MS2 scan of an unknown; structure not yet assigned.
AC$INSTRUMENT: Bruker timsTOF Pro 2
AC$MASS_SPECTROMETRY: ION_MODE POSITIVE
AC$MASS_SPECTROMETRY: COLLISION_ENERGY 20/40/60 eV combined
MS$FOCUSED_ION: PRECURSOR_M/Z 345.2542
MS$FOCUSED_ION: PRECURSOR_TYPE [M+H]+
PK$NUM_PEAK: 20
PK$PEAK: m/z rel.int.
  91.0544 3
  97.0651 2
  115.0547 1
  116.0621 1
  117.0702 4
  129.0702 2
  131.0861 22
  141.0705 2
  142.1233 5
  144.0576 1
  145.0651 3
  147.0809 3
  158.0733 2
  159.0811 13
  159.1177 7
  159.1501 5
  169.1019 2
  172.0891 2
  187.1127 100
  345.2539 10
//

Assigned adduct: [M+H]+. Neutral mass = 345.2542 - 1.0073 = 344.2469 Da.
With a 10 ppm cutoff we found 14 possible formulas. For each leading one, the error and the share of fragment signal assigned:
C21H32N2O2 +1.6 ppm, 100%
C11H30F2N8O2 +2.7 ppm, 62%
C16H33ClN6 +4.1 ppm, 68%
C14H29FN8O +6.1 ppm, 12%
C17H28N8 +9.4 ppm, 24%
m/z 159.1501 -> C8H19N2O+ (from C21H32N2O2); no match within C16H33ClN6.
Selected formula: C21H32N2O2 (error +1.6 ppm, RDBE 7).
Interpretation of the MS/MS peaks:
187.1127 C13H15O+, loss of C8H18N2O
159.1501 C8H19N2O+, loss of C13H14O
159.1177 C12H15+, loss of C9H18N2O2
159.0811 C11H11O+, loss of C10H22N2O
142.1233 C8H16NO+, loss of C13H17NO
131.0861 C10H11+, loss of C11H22N2O2
117.0702 C9H9+, loss of C12H24N2O2
The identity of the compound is CN(C)C1(CNC2CCCOc3cc4c(cc32)CCC4)CCOCC1, formula C21H32N2O2.
